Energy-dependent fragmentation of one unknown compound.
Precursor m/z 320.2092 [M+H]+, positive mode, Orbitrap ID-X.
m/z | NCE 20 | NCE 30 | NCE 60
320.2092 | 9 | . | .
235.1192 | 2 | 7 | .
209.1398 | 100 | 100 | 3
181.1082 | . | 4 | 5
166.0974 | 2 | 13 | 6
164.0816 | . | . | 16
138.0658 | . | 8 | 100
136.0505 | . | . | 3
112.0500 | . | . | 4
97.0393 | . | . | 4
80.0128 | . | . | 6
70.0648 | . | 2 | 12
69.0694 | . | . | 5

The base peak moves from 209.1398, C10H17N4O+, at the lowest energy to 138.0658, C6H8N3O+, at the highest.
1. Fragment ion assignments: 209.1398 C10H17N4O+, 166.0974 C8H12N3O+, 164.0816 C8H10N3O+, 138.0658 C6H8N3O+, 70.0648 C4H8N+
2. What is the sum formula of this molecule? C16H25N5O2
3. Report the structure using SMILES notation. CCOc1ccc(N2CCN(C(=O)NC3CCCC3)CC2)nn1
